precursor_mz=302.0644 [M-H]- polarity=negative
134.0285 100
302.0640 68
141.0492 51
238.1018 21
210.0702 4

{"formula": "C11H17N3O3S2", "smiles": "CCCc1cnc(NC(=O)N2CCS(=O)(=O)CC2)s1", "name": "1,1-dioxo-N-(5-propyl-1,3-thiazol-2-yl)-1lambda6-thiomorpholine-4-carboxamide", "instrument": "Bruker timsTOF Pro 2", "collision_energy": "20 eV", "ccs": "172.3"}
